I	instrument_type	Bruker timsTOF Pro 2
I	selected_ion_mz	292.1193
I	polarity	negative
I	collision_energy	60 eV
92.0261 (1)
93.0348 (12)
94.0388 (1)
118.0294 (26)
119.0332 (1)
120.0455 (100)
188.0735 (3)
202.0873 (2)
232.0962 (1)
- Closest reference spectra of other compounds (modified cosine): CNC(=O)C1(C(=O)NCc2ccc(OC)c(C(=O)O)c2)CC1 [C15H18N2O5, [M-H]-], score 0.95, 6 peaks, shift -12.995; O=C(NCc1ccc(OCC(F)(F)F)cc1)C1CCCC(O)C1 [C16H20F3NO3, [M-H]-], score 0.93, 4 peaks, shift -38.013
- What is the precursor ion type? [M-H]-
- Candidate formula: C15H19NO5
- Tentative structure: N(C(=O)C1CCCOC1)C(C(=O)O)c1ccc(OC)cc1
